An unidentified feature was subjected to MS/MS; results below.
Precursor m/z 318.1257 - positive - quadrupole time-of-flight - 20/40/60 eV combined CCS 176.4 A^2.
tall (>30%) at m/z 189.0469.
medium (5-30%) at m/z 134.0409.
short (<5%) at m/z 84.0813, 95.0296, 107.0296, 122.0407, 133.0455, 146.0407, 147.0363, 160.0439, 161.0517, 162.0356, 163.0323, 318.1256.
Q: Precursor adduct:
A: [M+H]+
Q: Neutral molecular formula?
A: C16H16FN3O3
Q: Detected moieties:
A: carboxylic acid, amide, benzene ring, pyrazole, aryl fluoride
Q: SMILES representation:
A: O=C(NC(CC1CC1)C(=O)O)c1cnn(-c2ccc(F)cc2)c1
